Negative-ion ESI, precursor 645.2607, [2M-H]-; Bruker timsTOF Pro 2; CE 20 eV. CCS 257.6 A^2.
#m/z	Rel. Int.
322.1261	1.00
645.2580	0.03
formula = C17H19F2NO3
fragments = 322.1261 C17H18F2NO3-
rdbe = 8
